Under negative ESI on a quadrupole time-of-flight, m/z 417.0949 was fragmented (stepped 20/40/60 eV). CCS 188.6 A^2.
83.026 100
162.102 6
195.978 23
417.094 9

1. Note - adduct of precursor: [M-H]-
2. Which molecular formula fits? C17H18ClF3N4O3
3. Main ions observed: 195.978 C6H2ClF3NO-; 162.102 C9H12N3-; 83.026 C3H3N2O-
4. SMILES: Cc1nc(C2(NC(=O)Cn3cc(C(F)(F)F)cc(Cl)c3=O)CCCCC2)no1
